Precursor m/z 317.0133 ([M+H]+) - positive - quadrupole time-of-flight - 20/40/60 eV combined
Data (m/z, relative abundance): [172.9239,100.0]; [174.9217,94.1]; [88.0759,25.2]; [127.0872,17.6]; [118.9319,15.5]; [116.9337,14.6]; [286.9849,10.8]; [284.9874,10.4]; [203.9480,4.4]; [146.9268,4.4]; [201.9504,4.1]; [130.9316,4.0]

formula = C11H13BrN2O4
groups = amide; lactam; methoxy; furan; aryl bromide
smiles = COCCN1CN(C(=O)c2occc2Br)CC1=O
